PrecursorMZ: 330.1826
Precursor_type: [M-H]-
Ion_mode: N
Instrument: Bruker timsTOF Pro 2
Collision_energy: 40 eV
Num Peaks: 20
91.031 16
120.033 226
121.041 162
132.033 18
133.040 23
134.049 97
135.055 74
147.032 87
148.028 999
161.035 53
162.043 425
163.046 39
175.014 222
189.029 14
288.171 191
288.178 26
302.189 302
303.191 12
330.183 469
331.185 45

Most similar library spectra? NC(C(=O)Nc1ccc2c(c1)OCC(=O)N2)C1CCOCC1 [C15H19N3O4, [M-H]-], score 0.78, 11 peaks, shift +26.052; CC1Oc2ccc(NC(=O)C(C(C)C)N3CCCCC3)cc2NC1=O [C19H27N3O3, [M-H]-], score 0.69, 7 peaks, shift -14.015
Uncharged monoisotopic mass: 331.1896
Possible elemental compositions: C18H25N3O3 (+0.9 ppm), C14H29F3NO2P (+3.2 ppm), C13H26ClN7O (+3.4 ppm), C13H25F4N3O2 (+4.8 ppm); 23 CHNOPSFCl formulas within 10 ppm
Molecular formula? C18H25N3O3
Top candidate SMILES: CC(C)C(C(=O)Nc1ccc2c(c1)NC(=O)CO2)N1CCCCC1
